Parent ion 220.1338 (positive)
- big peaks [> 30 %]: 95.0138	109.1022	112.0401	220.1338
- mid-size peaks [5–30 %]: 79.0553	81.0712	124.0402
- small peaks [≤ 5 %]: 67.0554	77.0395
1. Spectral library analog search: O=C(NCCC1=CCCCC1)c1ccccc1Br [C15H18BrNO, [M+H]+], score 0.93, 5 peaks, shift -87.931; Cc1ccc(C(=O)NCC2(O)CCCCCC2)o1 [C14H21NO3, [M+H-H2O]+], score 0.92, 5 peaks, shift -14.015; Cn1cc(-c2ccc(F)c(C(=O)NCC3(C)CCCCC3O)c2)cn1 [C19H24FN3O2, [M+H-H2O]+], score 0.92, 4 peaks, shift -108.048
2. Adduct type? [M+H-CH3OH]+
3. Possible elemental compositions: C14H21NO3 (+2.4 ppm), C9H22ClN5O (+5.8 ppm), C8H22N5O2P (+6.5 ppm); 8 CHNOPSFCl formulas within 10 ppm
4. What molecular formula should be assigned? C14H21NO3
5. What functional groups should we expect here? amide, methoxy, furan
6. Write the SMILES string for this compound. C1(C)CCC(CNC(=O)c2ccco2)(OC)CC1
7. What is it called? N-[(1-methoxy-4-methylcyclohexyl)methyl]furan-2-carboxamide
8. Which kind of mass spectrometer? Bruker timsTOF Pro 2
9. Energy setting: stepped 20/40/60 eV
